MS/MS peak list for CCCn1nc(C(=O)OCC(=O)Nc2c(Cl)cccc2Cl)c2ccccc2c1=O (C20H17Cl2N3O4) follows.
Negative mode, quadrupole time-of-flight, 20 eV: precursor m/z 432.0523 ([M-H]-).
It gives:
m/z=102.036 | int=13.8
m/z=187.087 | int=100.0
m/z=231.078 | int=73.0
m/z=432.053 | int=58.5
